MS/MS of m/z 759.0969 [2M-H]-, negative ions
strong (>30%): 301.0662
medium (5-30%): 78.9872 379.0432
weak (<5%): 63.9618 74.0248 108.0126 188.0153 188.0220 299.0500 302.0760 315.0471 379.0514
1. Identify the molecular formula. C13H17FN2O6S2
2. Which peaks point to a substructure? 74.0248 = glycinate
3. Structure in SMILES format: CS(=O)(=O)N(CC(=O)O)CC1CN(C(=O)c2ccc(F)s2)CCO1
4. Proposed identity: 2-(N-{[4-(5-fluorothiophene-2-carbonyl)morpholin-2-yl]methyl}methanesulfonamido)acetic acid
5. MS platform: Bruker timsTOF Pro 2
6. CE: 60 eV
7. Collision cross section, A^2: 249.7
